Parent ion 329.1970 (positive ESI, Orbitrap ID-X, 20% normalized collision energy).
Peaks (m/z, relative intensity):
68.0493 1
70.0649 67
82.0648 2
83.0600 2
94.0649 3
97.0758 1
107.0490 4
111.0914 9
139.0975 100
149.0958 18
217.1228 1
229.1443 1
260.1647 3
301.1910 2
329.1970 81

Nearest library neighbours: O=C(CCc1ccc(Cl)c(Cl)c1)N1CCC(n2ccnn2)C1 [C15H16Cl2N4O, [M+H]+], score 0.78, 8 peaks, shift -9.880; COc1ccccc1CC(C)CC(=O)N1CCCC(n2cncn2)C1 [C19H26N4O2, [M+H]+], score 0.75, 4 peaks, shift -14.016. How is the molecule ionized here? [M+H]+. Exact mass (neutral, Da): 328.1899. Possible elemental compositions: C18H24N4O2 (-0.6 ppm), C18H32OS2 (+0.8 ppm), C13H24F4N4O (+3.3 ppm), C12H30Cl2N6 (-3.6 ppm); 16 CHNOPSFCl formulas within 5 ppm. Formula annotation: C18H24N4O2. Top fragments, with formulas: 149.0958 C10H13O+; 139.0975 C6H11N4+; 70.0649 C4H8N+. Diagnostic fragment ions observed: 107.0490 = hydroxybenzyl, 70.0649 = pyrrolinium (proline/pyrrolidine immonium). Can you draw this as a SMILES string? CCCOc1ccc(CCC(=O)N2CCC(n3ccnn3)C2)cc1.
